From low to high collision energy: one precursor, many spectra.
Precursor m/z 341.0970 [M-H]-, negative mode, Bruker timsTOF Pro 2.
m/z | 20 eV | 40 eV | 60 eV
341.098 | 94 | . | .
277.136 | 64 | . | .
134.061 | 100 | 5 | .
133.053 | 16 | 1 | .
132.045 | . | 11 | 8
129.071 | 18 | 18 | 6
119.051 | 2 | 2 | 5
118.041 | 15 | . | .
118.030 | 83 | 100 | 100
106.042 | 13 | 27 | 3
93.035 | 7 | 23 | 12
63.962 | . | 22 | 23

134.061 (C8H8NO-) rules the low-energy spectrum, and 118.030 (C7H4NO-) rules the high-energy one.
{"fragments": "134.061 C8H8NO-, 133.053 C8H7NO-, 132.045 C8H6NO-, 129.071 C10H9-, 118.030 C7H4NO-, 63.962 O2S-", "formula": "C18H18N2O3S", "smiles": "CC1Cc2ccccc2C1NS(=O)(=O)Cc1noc2ccccc12", "name": "1-(1,2-benzoxazol-3-yl)-N-(2-methyl-2,3-dihydro-1H-inden-1-yl)methanesulfonamide"}
